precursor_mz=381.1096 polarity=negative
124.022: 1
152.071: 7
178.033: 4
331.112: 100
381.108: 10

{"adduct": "[M-H]-", "formula": "C18H20F2N2O3S", "fragments": "331.112 C17H19N2O3S-, 178.033 C9H8NOS-, 152.071 C8H10NO2-", "groups": "amide; imide; thioether; benzene ring", "smiles": "O=C(CCN1C(=O)C2CCCCC2C1=O)Nc1ccccc1SC(F)F", "instrument": "Bruker timsTOF Pro 2", "collision_energy": "20 eV", "ccs": "192.3"}
